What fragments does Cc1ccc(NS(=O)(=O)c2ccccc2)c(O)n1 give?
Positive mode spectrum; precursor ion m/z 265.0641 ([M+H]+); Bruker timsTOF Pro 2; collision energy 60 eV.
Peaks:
peak, m/z, intensité, attribution
1, 78.0343, 52, C5H4N+
2, 80.0500, 24, C5H6N+
3, 81.0452, 27, C4H5N2+
4, 95.0608, 1000, C5H7N2+
5, 123.0559, 56, C6H7N2O+
6, 124.0635, 212, C6H8N2O+
Ion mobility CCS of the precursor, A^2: 153.9
